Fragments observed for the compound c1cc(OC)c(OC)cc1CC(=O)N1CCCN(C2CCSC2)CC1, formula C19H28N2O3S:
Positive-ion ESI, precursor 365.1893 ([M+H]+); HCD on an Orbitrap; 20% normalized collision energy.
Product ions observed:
87.0259: 6 <C4H7S+>, 101.1068: 4 <C5H13N2+>, 187.1258: 10 <C9H19N2S+>, 236.1279: 10 <C13H18NO3+>, 268.0964: 10, 279.1703: 15 <C15H23N2O3+>
288.1057: 4 <C16H18NO2S+>, 365.1888: 100 <C19H29N2O3S+>
